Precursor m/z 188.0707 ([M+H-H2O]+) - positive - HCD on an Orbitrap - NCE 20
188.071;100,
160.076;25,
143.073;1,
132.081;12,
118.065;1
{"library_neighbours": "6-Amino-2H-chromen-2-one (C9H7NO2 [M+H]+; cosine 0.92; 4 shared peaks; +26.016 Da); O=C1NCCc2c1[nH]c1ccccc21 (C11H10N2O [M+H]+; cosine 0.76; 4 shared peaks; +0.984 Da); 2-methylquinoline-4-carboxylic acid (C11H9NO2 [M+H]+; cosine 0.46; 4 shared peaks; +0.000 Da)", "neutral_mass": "205.0739", "candidate_formulas": "C11H11NO3 (+0.5 ppm), C9H13F2NS (+1.5 ppm), C6H12ClN5O (+4.6 ppm)", "formula": "C11H11NO3", "fragments": "160.076 C10H10NO+, 132.081 C9H10N+", "smiles": "c12ccccc1n(CC(=O)O)cc2CO"}
